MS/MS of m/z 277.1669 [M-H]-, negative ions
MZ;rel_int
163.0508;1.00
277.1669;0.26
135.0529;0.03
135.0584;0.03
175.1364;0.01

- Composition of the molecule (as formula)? C14H22N4O2
- Top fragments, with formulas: 163.0508 C8H7N2O2-
- Proposed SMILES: Cc1nc(C)c(CC(=O)N2CCN(C)CC2C)c(=O)[nH]1
- Which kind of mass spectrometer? Bruker timsTOF Pro 2
- Which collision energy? 20 eV
- CCS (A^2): 243.6
